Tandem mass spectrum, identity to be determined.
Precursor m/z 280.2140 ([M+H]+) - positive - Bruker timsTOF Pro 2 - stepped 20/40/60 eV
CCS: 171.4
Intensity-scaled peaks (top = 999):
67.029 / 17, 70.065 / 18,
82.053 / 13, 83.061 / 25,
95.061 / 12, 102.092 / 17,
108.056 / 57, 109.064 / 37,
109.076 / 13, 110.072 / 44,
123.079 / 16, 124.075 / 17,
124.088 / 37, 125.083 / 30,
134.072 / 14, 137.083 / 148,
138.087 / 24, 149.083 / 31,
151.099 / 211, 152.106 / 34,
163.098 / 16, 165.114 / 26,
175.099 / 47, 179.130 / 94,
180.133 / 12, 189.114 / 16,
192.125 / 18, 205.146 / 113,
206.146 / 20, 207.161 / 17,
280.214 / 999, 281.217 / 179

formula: C14H25N5O
smiles: CCC1CN(c2cc(C)nc(N)n2)CCN1CCOC
name: 4-[3-ethyl-4-(2-methoxyethyl)piperazin-1-yl]-6-methylpyrimidin-2-amine
